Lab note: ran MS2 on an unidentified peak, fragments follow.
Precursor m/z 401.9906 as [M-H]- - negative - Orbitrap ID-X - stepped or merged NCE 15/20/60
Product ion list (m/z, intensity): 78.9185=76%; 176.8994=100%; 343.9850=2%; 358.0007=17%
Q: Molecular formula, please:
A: C17H14BrN3O2S
Q: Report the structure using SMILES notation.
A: O=C(O)CSc1nnc(Br)n1-c1ccc(C2CC2)c2ccccc12
Q: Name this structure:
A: Lesinurad
